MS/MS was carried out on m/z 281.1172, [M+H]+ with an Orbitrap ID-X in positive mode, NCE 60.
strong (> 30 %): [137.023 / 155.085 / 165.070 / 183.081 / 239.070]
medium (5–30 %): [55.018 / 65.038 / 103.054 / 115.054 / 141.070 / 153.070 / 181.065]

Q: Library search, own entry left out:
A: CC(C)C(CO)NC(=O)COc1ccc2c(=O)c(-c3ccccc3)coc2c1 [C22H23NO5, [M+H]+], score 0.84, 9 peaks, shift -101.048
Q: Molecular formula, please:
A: C18H16O3
Q: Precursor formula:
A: C18H17O3+
Q: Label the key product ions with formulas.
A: 239.070 C15H11O3+; 103.054 C8H7+
Q: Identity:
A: ipriflavone
Q: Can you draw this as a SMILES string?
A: CC(C)Oc1ccc2c(=O)c(-c3ccccc3)coc2c1
